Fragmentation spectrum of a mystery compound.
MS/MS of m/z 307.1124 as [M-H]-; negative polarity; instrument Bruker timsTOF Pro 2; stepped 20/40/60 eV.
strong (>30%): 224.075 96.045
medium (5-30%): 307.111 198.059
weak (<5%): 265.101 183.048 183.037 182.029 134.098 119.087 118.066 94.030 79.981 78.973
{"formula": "C15H20N2O3S", "smiles": "C#CCNC(=O)CCNS(=O)(=O)c1ccc(C(C)C)cc1"}
